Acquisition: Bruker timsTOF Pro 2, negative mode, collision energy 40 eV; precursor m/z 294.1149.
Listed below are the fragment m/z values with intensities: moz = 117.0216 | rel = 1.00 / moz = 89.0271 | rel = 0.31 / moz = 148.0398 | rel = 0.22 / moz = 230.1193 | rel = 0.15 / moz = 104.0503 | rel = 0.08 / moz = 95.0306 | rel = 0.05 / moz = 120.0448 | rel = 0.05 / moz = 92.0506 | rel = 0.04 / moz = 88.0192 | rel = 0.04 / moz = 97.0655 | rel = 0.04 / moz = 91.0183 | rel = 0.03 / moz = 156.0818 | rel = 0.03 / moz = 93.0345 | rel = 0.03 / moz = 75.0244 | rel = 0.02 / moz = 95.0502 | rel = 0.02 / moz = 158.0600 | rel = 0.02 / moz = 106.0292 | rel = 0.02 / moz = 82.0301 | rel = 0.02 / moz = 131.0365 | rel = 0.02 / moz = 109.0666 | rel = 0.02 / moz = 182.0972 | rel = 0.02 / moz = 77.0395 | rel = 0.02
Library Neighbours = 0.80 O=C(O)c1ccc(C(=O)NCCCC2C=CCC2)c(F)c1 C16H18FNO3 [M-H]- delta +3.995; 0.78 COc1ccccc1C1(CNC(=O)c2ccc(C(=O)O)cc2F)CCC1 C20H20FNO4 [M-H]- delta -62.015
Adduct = [M-H]-
Candidate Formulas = C15H18FNO4 (+0.6 ppm), C11H23ClN3O2P (+1.8 ppm), C10H18F5NO3 (+5.1 ppm), C8H15F2N7O3 (+5.9 ppm), C13H17F4NO2 (+8.9 ppm); 27 CHNOPSFCl formulas within 10 ppm
Formula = C15H18FNO4
Precursor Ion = C15H17FNO4-
Fragments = 148.0398 C8H6NO2-; 117.0216 C7H3NO-; 104.0503 C7H6N-; 95.0306 C6H4F-; 89.0271 C6H3N-
Smiles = O=C(O)c1ccc(C(=O)NCC2CCCCC2O)c(F)c1
